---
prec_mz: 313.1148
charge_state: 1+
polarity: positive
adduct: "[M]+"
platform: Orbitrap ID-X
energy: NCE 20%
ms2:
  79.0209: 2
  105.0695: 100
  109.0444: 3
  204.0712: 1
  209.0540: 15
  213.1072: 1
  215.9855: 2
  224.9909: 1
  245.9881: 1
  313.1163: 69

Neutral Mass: 313.1148
Formula: C15H20FNO3S
Precursor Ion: C15H20FNO3S+
Fragments: 105.0695 C8H9+
Diagnostic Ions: 109.0444 = fluorobenzyl
Groups: methoxy; sulfonamide; benzene ring; aryl fluoride
Smiles: COc1cc(S(=O)(=O)NCCC2=CCCCC2)ccc1F
